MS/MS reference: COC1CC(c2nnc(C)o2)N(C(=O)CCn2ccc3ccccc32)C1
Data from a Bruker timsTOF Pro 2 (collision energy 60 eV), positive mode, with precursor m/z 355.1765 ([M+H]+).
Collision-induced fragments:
mz,intensity,formula
68.051,45,C4H6N+
77.040,39,C6H5+
100.077,66,C5H10NO+
103.055,79,
128.050,22,C9H6N+
130.066,999,C9H8N+
156.082,26,C11H10N+
